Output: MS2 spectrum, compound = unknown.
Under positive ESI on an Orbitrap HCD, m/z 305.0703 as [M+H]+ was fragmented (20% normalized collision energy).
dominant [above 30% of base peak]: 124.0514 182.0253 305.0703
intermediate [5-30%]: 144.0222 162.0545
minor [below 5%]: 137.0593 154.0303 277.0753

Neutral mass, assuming [M+H]+: 305.0703 - 1.0073 = 304.0630 Da.
Candidate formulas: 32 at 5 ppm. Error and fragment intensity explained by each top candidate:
C13H12N4O3S 0.0 ppm, 100%
C12H14ClFN2O4 +1.4 ppm, 100%
C10H10F2N4O5 +3.6 ppm, 100%
Both C13H12N4O3S and C10H10F2N4O5 annotate the same product ions, yet the formula is C13H12N4O3S (0.0 ppm, RDBE 10).
Taking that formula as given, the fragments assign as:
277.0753 C12H13N4O2S+, loss of carbon monoxide (CO)
182.0253 C6H6N4OS+, loss of C7H7O2
137.0593 C8H9O2+, loss of C5H4N4OS
Explained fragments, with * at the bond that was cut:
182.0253 *Cc1nn2c(=O)c(C)nnc2s1
137.0593 *COc1ccc(OC)cc1
So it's COc1ccc(OCc2nn3c(=O)c(C)nnc3s2)cc1, which fits C13H12N4O3S.
Isomers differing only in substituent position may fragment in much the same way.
